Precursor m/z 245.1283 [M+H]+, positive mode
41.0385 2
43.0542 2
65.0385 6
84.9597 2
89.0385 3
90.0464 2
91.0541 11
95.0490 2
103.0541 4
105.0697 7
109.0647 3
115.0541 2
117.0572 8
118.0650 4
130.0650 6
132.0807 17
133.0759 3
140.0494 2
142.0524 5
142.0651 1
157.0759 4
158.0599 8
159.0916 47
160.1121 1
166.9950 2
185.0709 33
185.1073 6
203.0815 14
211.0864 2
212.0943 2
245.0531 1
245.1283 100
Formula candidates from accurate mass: C14H16N2O2 (-0.6 ppm), C11H20ClF3 (+1.9 ppm), C9H17ClN6 (+2.9 ppm), C7H16N8S (-3.4 ppm), C9H19F3N2S (-4.4 ppm); 7 CHNOPSFCl formulas within 5 ppm. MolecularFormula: C14H16N2O2. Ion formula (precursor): C14H17N2O2+. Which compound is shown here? 1-(4-methylphenyl)-5-(propan-2-yl)-1H-pyrazole-4-carboxylic acid. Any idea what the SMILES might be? Cc1ccc(-n2ncc(C(=O)O)c2C(C)C)cc1. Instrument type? Orbitrap ID-X, MSn scans merged into one pseudo-MS2. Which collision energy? merged NCE 20/40/45/60.
